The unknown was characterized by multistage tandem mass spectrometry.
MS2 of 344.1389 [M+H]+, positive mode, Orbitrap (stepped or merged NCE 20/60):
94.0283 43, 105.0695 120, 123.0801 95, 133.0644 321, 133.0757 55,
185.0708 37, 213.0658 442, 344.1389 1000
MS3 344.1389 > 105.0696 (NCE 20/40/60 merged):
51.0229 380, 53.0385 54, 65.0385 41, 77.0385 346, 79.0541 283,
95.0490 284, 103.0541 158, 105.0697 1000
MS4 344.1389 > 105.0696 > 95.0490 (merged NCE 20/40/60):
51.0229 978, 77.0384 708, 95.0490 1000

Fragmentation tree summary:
C21H18N3O2+ -(C13H9N3O2)-> C8H9+
formula: C21H17N3O2
smiles: Cc1cc(C)cc(C(=O)Nc2ccc(-c3nc4ncccc4o3)cc2)c1
